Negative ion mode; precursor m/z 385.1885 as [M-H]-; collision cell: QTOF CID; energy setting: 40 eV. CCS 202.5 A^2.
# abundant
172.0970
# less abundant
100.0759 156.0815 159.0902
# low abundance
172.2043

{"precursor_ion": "C20H25N4O4-", "fragments": "172.0970 C8H14NO3-, 100.0759 C5H10NO-", "formula": "C20H26N4O4", "rdbe": "10", "groups": "carboxylic acid, amide, benzene ring", "smiles": "Cc1ccc(-n2nnc(CC(=O)N(CCC(=O)O)C3CCOCC3)c2C)cc1"}
